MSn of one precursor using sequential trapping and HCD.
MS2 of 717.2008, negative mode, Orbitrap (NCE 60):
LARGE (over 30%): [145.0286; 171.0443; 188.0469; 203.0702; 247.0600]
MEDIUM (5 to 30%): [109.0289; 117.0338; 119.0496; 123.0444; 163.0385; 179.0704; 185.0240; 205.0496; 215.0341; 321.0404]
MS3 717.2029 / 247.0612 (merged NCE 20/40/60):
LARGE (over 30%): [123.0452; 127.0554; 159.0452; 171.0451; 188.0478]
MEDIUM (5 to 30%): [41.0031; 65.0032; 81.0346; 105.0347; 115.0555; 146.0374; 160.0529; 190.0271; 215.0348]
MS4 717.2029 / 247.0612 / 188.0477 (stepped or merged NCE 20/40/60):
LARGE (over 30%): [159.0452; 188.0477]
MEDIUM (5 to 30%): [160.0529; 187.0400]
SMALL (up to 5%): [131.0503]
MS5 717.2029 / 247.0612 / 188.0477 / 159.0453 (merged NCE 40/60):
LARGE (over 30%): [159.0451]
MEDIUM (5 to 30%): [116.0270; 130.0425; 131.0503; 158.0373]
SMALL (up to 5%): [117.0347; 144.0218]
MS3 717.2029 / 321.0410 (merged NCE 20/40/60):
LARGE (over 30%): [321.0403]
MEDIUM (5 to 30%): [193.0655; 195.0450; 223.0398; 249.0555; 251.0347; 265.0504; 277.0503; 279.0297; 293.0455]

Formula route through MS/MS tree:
C34H37O17-, minus C21H26O12 gives C13H11O5-, minus C2H3O2 gives C11H8O3-, minus CHO gives C10H7O2-
1. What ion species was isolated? [M-H]-
2. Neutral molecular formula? C34H38O17
3. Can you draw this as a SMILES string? C(=O)(C=Cc1ccc(O)cc1)OC1C(Oc2cc(OC3OC(CO)C(O)C(O)C3O)cc(C)c2-c2cc(OC)cc(=O)o2)OC(CO)C(O)C1O
4. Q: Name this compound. Aloenin B
5. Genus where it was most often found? Aloe
